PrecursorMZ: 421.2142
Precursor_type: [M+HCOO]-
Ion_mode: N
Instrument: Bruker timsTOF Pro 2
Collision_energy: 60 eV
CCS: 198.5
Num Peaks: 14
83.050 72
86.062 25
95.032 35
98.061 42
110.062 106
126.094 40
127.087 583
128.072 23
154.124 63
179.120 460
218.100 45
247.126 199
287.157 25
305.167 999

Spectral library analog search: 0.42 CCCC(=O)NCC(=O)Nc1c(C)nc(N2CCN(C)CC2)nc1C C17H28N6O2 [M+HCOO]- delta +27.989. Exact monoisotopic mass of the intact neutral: 376.2162. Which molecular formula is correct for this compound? C21H29FN2O3. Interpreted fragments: 305.167 C17H22FN2O2-; 247.126 C14H16FN2O-; 127.087 C6H11N2O-. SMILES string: CCCC(=O)N1CCCC(C(=O)NC2(c3ccc(F)cc3)CCOCC2)C1.
